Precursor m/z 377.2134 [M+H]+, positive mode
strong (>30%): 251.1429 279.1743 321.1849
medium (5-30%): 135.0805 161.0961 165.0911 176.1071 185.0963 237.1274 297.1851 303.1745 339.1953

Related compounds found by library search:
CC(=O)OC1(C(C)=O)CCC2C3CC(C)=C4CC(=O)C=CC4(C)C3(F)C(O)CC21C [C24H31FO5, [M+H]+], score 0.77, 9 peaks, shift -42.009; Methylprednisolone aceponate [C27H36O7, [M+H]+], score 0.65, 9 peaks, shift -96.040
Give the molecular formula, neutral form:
C22H29FO4
Interpreted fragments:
339.1953 C22H27O3+; 321.1849 C22H25O2+; 279.1743 C20H23O+; 251.1429 C18H19O+; 237.1274 C17H17O+; 165.0911 C10H13O2+; 161.0961 C11H13O+; 135.0805 C9H11O+
Class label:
Lipids and lipid-like molecules > Steroids and steroid derivatives > Pregnane steroids
Assigned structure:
CC(=O)C1(O)CCC2C3CC(C)C4=CC(=O)C=CC4(C)C3(F)C(O)CC21C
Name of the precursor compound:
fluorometholone
Instrument:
Orbitrap ID-X
CE:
20% (normalized)
